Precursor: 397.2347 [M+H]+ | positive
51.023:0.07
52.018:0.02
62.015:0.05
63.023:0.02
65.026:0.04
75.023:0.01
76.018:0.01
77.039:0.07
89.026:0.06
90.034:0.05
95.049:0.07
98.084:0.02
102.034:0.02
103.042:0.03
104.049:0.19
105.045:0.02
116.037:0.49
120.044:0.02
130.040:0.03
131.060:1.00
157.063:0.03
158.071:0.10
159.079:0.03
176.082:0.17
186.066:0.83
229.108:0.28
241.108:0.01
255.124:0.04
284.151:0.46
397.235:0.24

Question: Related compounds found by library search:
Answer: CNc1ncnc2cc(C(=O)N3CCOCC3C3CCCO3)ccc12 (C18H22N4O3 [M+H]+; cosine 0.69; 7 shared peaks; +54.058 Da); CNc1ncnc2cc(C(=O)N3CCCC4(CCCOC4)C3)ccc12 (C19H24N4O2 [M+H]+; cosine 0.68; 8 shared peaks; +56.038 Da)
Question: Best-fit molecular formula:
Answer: C21H28N6O2
Question: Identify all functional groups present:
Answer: amide, tertiary amine, benzene ring, piperidine, piperazine, pyrimidine
Question: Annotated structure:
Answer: CNc1ncnc2cc(C(=O)N3CCN(CC(=O)N4CCCCC4)CC3)ccc12
Question: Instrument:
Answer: Orbitrap ID-X, MSn scans merged into one pseudo-MS2
Question: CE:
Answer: stepped or merged NCE 20/40/45/60
